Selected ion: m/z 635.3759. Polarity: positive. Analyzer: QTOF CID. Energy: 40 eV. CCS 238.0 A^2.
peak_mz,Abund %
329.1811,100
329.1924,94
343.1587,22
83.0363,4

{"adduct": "[2M+Na]+", "formula": "C17H26N2O3", "rdbe": "6"}
